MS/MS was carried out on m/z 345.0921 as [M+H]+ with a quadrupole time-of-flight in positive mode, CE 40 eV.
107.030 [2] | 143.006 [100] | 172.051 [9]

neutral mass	344.0840
formula	C17H14ClFN4O
fragments	172.051 C9H6N3O+; 143.006 C7H5ClF+
smiles	CN(Cc1c(F)cccc1Cl)C(=O)c1cnn(-c2ccccc2)n1
